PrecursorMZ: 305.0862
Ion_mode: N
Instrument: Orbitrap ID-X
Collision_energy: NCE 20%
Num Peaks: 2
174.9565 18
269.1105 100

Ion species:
[M+Cl]-
Which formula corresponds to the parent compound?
C16H15FN2O
Precursor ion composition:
C16H15ClFN2O-
